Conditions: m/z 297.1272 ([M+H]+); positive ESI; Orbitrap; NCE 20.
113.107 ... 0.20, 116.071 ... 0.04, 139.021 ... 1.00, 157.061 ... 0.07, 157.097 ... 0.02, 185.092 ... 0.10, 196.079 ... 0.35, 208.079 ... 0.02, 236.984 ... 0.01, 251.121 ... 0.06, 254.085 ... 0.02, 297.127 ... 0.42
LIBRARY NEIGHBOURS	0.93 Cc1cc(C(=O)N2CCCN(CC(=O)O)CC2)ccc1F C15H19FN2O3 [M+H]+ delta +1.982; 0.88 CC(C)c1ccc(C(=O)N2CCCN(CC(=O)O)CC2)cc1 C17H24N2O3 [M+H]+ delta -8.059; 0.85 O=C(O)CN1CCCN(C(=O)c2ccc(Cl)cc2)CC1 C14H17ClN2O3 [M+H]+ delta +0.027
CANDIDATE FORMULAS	C14H20N2O3S (+1.6 ppm), C11H21FN2O4S (-2.3 ppm), C12H25O4PS (-4.0 ppm), C13H25ClO3S (-4.6 ppm); 18 CHNOPSFCl formulas within 5 ppm
FORMULA	C14H20N2O3S
NEUTRAL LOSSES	CH2O2 (formic acid (or H2O + CO)) to 251.121
SMILES	CCc1ccc(C(=O)N2CCCN(CC(=O)O)CC2)s1
